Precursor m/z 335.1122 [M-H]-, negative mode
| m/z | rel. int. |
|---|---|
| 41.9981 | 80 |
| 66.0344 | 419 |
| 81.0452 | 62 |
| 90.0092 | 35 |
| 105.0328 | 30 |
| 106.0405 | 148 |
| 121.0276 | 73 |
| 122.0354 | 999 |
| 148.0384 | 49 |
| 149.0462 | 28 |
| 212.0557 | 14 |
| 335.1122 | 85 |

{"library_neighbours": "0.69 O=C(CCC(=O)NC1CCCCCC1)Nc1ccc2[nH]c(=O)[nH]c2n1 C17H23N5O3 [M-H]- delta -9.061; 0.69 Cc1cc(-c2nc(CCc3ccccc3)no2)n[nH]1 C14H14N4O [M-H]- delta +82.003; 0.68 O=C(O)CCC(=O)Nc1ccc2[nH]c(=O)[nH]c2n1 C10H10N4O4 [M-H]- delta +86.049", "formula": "C16H15F3N4O", "smiles": "c1cc(C(F)(F)F)cc(C(C)(C)c2noc(-c3cc(C)[nH]n3)n2)c1", "name": "5-(5-methyl-1H-pyrazol-3-yl)-3-{2-[3-(trifluoromethyl)phenyl]propan-2-yl}-1,2,4-oxadiazole", "instrument": "Orbitrap ID-X", "collision_energy": "NCE 45%"}
